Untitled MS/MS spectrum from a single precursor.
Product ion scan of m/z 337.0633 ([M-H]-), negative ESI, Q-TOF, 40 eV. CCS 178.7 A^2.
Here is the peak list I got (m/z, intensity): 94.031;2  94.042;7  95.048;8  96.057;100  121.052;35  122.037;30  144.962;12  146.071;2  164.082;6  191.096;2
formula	C15H16Cl2N4O
smiles	Cc1n[nH]c(CC(=O)NC(c2c(Cl)cccc2Cl)C2CC2)n1
